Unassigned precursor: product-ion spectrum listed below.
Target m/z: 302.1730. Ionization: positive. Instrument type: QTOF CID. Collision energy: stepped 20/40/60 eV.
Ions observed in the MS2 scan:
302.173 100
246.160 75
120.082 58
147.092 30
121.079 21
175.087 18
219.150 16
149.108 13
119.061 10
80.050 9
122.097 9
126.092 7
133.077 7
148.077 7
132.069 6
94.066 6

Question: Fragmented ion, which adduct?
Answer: [M+H]+
Question: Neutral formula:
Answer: C14H19N7O
Question: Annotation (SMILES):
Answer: C1CCN(c2ccc3nnnn3n2)CC1C(=O)NCC1CC1
